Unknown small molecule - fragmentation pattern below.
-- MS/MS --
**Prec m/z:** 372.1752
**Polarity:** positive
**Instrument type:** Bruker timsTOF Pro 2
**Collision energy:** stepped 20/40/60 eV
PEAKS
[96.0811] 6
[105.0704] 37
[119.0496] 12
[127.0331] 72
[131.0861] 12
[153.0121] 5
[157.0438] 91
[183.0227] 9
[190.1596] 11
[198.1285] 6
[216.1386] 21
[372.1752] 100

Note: [M+H]+ assumed; M = 372.1752 - 1.0073 = 371.1679 Da.
formula_candidates=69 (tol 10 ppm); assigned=C20H25N3O2S; error=+3.2 ppm; rdbe=10
Observed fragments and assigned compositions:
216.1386 C14H18NO+, loss of C6H8N2OS
157.0438 C6H9N2OS+, loss of C14H17NO
131.0861 C10H11+, loss of C10H15N3O2S
127.0331 C5H7N2S+, loss of C15H19NO2
105.0704 C8H9+, loss of C12H17N3O2S
Annotated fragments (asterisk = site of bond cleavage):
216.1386 *C(=O)N1CCCCCC1c1cccc(C)c1
157.0438 *Nc1nc2c(s1)COCC2
131.0861 *CCC(*)c1cccc(C)c1
105.0704 *C(*)c1cccc(C)c1
Taken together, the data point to Cc1cccc(C2CCCCCN2C(=O)Nc2nc3c(s2)COCC3)c1 (C20H25N3O2S).
